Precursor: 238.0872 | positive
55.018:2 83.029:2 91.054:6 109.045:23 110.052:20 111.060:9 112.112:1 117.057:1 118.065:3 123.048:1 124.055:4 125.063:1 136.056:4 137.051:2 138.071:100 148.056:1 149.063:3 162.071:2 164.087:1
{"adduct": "[M+H]+", "formula": "C12H12FNO3", "fragments": "138.071 C8H9FN+, 110.052 C7H7F+, 109.045 C7H6F+", "smiles": "Cc1ccc(N2CC(C(=O)O)CC2=O)cc1F", "instrument": "Orbitrap ID-X", "collision_energy": "60% (normalized)"}
